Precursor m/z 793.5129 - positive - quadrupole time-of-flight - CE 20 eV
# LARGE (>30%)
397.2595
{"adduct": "[2M+H]+", "formula": "C23H32N4O2"}
